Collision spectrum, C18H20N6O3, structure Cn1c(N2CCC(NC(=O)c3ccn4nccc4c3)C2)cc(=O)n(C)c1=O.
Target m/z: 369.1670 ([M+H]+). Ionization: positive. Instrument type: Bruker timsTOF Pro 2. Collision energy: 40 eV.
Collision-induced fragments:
- Large (above 30% of base peak): 145.040 [C8H5N2O+]
- Medium (5-30%): 208.108 [C10H14N3O2+] / 117.045 [C7H5N2+] / 151.087 / 231.125 [C12H15N4O+] / 186.066 [C10H8N3O+] / 214.099 [C12H12N3O+]
- Small (below 5%): 82.029 [C4H4NO+] / 158.072 [C9H8N3+] / 168.077 [C7H10N3O2+] / 94.066 / 257.102
